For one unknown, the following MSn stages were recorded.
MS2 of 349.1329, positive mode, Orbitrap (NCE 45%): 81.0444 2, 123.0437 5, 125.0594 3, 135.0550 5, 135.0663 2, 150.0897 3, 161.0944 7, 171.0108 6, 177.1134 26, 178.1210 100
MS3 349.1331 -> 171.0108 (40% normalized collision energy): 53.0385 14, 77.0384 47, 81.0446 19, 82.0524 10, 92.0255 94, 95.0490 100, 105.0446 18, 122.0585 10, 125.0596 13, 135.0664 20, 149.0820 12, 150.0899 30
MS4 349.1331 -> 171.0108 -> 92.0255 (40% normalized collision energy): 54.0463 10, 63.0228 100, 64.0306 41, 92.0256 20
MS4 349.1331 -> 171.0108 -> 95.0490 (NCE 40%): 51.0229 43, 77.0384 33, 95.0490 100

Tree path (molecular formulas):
C16H21N4O3S+ -(C9H14N4)-> C7H7O3S+ -(CH3O2S)-> C6H4O+
C16H21N4O3S+ -(C9H14N4)-> C7H7O3S+ -(CO2S)-> C6H7O+
Adduct	[M+H]+
Formula	C16H20N4O3S
Smiles	COc1ccc(S(=O)(=O)NCc2ccnc(N3CCCC3)n2)cc1
